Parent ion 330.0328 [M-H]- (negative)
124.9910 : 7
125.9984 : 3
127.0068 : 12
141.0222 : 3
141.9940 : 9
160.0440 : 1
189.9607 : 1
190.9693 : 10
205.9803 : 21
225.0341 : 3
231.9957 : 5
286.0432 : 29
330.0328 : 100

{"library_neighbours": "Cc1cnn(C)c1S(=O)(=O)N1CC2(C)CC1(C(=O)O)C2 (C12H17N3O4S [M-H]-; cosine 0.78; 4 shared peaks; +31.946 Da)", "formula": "C12H14ClN3O4S", "rdbe": "7", "smiles": "Nc1ncc(Cl)cc1S(=O)(=O)N1C2CCC1C(C(=O)O)C2", "name": "7-[(2-amino-5-chloropyridin-3-yl)sulfonyl]-7-azabicyclo[2.2.1]heptane-2-carboxylic acid", "instrument": "Bruker timsTOF Pro 2", "collision_energy": "stepped 20/40/60 eV", "ccs": "168.9"}
